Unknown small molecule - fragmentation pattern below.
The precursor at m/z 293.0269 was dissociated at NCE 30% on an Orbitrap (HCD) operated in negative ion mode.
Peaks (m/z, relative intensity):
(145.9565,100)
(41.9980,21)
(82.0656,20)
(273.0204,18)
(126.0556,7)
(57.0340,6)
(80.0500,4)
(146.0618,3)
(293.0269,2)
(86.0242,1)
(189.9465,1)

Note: [M-H]- assumed; M = 293.0269 + 1.0073 = 294.0342 Da.
34 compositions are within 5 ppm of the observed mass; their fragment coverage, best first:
C11H13Cl2FN2O2 +1.2 ppm, 100%
C10H13ClFN2O3P +1.8 ppm, 100%
C6H10ClF3N4O4 -0.3 ppm, 44%
C9H9ClF2N4O3 +3.6 ppm, 44%
Coverage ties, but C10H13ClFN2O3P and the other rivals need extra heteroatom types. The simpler C11H13Cl2FN2O2 is right (+1.2 ppm; RDBE 5).
Peak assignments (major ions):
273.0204 C11H11Cl2N2O2-, loss of hydrogen fluoride (FH)
145.9565 C5H2Cl2N-, loss of C6H10FNO2
126.0556 C6H8NO2-, loss of C5H4Cl2FN
82.0656 C5H8N-, loss of C6H4Cl2FNO2
41.9980 CNO-, loss of C10H12Cl2FNO; cyanate
Fragment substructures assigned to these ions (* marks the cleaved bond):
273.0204 *C(CNC(=O)c1cnc(Cl)cc1Cl)C(C)(C)O
145.9565 *c1cnc(Cl)cc1Cl
126.0556 *C(=O)NCC(*)C(C)(C)O
Spectrum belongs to (R)-4,6-DICHLORO-N-(2-FLUORO-3-HYDROXY-3-METHYLBUTYL)NICOTINAMIDE (C11H13Cl2FN2O2); structure given as CC(C)(O)C(F)CNC(=O)c1cnc(Cl)cc1Cl.
